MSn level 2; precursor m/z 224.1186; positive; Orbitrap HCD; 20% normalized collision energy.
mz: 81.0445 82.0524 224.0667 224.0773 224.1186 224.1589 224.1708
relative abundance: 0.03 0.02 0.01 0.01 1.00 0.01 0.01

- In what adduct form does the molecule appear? [M+H]+
- Possible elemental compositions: C14H13N3 (+1.7 ppm), C11H14FN3O (-3.4 ppm), C6H17N5O2S (+4.6 ppm)
- Deduce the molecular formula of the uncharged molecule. C14H13N3
- Precursor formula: C14H14N3+
- What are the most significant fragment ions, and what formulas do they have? 81.0445 C4H5N2+
- Class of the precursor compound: Organoheterocyclic compounds / Imidazopyridines
- Proposed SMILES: N#Cc1ccc(C2CCCc3cncn32)cc1
- Molecule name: Fadrozole
